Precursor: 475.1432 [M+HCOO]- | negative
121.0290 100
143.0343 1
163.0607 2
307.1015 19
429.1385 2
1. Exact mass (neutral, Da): 430.1475
2. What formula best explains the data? C19H26O11
3. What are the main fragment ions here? 307.1015 C12H19O9-; 121.0290 C7H5O2-
4. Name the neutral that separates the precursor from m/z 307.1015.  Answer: C8H8O4
5. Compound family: Organooxygen compounds / Carbohydrates and carbohydrate conjugates
6. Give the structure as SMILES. O=C(OCC1OC(OC2COC(CO)C(O)C2O)C(O)C(O)C1O)c1ccccc1
7. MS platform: Orbitrap ID-X
8. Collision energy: NCE 20
